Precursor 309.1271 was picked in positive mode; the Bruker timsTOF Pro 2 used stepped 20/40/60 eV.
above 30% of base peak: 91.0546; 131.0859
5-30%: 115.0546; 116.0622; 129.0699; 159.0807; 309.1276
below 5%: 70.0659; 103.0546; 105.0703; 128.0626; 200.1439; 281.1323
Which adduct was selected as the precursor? [M+H]+
Molecular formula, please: C15H20N2O3S
Give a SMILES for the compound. Cc1cccc(C2(C(=O)N3CCC(S(N)(=O)=O)C3)CC2)c1
